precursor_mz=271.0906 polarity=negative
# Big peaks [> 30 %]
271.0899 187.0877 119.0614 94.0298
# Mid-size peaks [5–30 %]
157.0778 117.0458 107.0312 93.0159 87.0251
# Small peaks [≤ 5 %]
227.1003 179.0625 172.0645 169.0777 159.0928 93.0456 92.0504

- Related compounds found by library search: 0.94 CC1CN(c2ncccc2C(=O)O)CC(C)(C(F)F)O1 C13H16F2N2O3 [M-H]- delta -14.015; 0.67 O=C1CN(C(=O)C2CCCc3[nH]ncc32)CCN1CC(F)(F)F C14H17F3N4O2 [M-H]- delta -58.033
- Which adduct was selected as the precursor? [M-H]-
- State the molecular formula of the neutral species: C12H14F2N2O3
- Connectivity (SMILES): CC1(C(F)F)CN(c2ncccc2C(=O)O)CCO1
- Proposed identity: 2-[2-(difluoromethyl)-2-methylmorpholin-4-yl]pyridine-3-carboxylic acid
- MS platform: Bruker timsTOF Pro 2
- Energy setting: 20 eV
- CCS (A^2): 157.0
